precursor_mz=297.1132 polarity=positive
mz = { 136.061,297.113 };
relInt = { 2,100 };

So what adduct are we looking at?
[M+H]+
What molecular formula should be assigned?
C11H16N6O2S
What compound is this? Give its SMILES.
O=S(C)(=O)N1CCN(c2ncnc3nc[nH]c23)CC1C
Which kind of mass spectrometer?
Orbitrap ID-X
Energy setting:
15% (normalized)
